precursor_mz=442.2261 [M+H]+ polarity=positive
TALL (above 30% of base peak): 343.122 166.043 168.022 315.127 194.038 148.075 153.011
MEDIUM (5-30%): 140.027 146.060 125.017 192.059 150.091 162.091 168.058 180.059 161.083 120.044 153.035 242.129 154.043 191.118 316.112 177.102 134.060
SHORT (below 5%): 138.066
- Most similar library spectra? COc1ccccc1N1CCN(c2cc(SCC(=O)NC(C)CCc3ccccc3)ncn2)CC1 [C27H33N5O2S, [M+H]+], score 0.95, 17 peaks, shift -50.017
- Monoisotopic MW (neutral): 441.2198
- Determine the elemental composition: C23H31N5O2S
- Looking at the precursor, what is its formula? C23H32N5O2S+
- Fragment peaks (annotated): 343.122 C17H19N4O2S+; 315.127 C16H19N4OS+; 194.038 C8H8N3OS+; 168.022 C6H6N3OS+; 166.043 C7H8N3S+; 153.011 C6H5N2OS+; 148.075 C9H10NO+; 140.027 C5H6N3S+
- Structure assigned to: N-CYCLOHEXYL-2-({6-[4-(2-METHOXYPHENYL)PIPERAZIN-1-YL]PYRIMIDIN-4-YL}SULFANYL)ACETAMIDE
- What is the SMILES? COc1ccccc1N1CCN(c2cc(SCC(=O)NC3CCCCC3)ncn2)CC1
- Instrument: Orbitrap ID-X
- Which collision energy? 60% (normalized)
